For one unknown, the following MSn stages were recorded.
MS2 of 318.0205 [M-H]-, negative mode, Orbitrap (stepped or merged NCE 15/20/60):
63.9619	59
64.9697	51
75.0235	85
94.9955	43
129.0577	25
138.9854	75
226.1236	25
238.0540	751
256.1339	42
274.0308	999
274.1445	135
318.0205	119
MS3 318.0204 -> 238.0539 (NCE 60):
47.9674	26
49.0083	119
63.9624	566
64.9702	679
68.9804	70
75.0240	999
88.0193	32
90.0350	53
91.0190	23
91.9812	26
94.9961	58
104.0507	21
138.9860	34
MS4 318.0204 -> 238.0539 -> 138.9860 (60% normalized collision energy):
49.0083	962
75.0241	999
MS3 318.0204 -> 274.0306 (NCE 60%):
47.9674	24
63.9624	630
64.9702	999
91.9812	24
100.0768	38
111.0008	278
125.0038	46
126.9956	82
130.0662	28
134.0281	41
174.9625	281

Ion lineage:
C12H13ClNO5S- -(CHClO2)-> C11H12NO3S- -(C5H9NO)-> C6H3O2S-
C12H13ClNO5S- -(CO2)-> C11H13ClNO3S-
FORMULA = C12H14ClNO5S
SMILES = CC1(CNS(=O)(=O)c2ccc(C(=O)O)c(Cl)c2)COC1
